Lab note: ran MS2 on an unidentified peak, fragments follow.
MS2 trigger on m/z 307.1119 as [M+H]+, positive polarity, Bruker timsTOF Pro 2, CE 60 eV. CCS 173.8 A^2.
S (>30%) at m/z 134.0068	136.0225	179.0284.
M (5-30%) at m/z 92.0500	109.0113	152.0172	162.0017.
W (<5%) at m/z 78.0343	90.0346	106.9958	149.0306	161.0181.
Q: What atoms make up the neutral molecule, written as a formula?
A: C15H18N2O3S
Q: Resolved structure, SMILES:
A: CC(C)C(C)(CC(=O)O)NC(=O)c1cnc2ccsc2c1
